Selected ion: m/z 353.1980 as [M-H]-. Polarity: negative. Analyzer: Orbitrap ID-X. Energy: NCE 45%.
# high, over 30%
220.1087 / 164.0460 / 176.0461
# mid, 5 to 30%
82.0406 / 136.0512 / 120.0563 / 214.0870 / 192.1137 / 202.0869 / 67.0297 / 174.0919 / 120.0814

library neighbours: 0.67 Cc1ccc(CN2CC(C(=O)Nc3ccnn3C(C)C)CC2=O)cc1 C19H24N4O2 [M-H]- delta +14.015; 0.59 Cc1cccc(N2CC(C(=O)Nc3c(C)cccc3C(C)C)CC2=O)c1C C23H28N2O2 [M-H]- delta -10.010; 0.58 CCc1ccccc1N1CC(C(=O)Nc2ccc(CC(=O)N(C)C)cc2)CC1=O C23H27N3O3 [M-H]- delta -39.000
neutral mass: 354.2056
formula: C20H26N4O2
smiles: Cc1cccc(N2CC(C(=O)Nc3ccnn3C(C)(C)C)CC2=O)c1C
